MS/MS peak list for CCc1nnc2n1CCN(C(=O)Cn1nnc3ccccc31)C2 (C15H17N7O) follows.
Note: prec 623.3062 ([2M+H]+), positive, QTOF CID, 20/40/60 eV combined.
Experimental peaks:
BIG PEAKS (>30%): [312.1572 [C15H18N7O+]]
MID-SIZE PEAKS (5-30%): [151.0984 [C7H11N4+], 284.1500]
SMALL PEAKS (<5%): [153.1142 [C7H13N4+], 213.1140]
CCS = 223.2
